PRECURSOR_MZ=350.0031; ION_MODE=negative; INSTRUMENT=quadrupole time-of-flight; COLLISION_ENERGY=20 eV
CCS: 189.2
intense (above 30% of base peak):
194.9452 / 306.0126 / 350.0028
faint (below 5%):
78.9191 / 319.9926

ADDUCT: [M-H]-
FORMULA: C15H14BrNO4
SMILES: CC1(C(=O)O)CCN(C(=O)c2cc3cccc(Br)c3o2)C1
